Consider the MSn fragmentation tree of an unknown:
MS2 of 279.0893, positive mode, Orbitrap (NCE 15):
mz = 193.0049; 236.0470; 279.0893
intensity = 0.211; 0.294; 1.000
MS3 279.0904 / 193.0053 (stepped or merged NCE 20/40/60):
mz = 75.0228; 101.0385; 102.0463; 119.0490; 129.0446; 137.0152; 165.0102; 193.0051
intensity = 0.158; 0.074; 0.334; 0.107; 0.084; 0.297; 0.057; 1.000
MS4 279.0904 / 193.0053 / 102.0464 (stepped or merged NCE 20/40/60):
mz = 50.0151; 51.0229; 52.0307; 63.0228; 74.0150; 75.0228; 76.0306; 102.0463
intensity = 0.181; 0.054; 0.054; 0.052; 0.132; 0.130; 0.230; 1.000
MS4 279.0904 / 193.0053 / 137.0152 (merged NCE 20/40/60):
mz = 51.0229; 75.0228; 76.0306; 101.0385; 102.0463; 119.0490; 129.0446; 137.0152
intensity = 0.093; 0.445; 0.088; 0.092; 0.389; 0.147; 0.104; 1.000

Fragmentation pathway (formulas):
C14H16ClN2O2+, minus C4H10N2 gives C10H6ClO2+, minus C2ClO2 gives C8H6+
C14H16ClN2O2+, minus C4H10N2 gives C10H6ClO2+, minus C2O2 gives C8H6Cl+
Adduct: [M+H]+
Formula: C14H15ClN2O2
Smiles: Cc1c(C(=O)N2CCNCC2)oc2c(Cl)cccc12
